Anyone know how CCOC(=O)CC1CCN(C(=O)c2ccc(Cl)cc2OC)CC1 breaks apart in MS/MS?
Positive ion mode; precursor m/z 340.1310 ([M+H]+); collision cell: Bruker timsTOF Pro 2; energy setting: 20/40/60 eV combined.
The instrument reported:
DOMINANT [> 30 %]: [169.0062]
INTERMEDIATE [5–30 %]: [340.1322, 125.9874, 111.0002]
MINOR [≤ 5 %]: [153.9825]
CCS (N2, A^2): 184.0
